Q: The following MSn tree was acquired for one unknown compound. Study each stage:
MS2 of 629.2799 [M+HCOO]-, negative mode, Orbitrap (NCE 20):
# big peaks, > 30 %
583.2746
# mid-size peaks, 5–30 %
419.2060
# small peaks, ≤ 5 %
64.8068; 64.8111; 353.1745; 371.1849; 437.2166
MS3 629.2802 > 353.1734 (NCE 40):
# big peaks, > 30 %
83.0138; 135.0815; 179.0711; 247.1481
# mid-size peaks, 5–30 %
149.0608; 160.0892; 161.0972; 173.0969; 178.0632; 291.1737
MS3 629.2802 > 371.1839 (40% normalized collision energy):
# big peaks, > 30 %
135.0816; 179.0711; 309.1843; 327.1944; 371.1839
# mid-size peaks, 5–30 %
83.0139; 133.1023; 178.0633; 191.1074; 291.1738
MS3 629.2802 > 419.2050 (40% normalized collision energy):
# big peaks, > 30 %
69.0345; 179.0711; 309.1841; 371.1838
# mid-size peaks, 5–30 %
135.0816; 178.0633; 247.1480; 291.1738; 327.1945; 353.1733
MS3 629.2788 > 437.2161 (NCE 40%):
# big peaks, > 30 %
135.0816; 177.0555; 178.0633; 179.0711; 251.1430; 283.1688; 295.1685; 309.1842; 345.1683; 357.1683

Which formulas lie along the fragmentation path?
C30H45O14- -(C8H20O10)-> C22H25O4-
C30H45O14- -(C8H18O9)-> C22H27O5-
C30H45O14- -(C7H14O7)-> C23H31O7-
C30H45O14- -(C7H12O6)-> C23H33O8-
formula	C29H44O12
np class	Terpenoids / Steroids / Cardenolides
smiles	CC1OC(OC2CC(O)C3(CO)C4C(O)CC5(C)C(C6=CC(=O)OC6)CCC5(O)C4CCC3(O)C2)C(O)C(O)C1O
name	ouabain
reported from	Strophanthus kombe, Strophanthus gratus, Acokanthera schimperi, Acokanthera oppositifolia
